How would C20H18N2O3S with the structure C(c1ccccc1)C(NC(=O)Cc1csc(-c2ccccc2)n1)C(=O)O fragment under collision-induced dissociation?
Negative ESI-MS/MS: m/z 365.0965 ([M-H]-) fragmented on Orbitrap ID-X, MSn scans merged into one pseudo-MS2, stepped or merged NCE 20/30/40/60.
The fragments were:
peak(72.0087, 23) | peak(91.0549, 3) | peak(103.0550, 18) | peak(147.0446, 82) | peak(164.0706, 100) | peak(365.0945, 8)
